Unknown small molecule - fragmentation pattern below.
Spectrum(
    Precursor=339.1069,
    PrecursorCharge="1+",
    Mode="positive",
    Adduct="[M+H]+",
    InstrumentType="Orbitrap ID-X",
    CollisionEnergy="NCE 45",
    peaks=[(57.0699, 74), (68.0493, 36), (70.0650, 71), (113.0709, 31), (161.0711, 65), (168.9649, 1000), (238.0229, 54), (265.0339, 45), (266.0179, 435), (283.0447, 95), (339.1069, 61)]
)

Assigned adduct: [M+H]+. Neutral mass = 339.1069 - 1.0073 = 338.0996 Da.
Allowing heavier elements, C16H23BrN2O fits at +0.7 ppm (RDBE 6).
Breaking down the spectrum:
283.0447 C12H16BrN2O+, loss of C4H8
266.0179 C12H13BrNO+, loss of C4H11N
168.9649 C7H6Br+, loss of C9H18N2O
70.0650 C4H8N+, loss of C12H16BrNO
57.0699 C4H9+, loss of C12H15BrN2O; butyl cation
Putative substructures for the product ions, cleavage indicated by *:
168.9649 *Cc1cc(Br)ccc1*
Note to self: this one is CCOc1ccc(Br)cc1CNC1CN2CCC1CC2, C16H23BrN2O.
Because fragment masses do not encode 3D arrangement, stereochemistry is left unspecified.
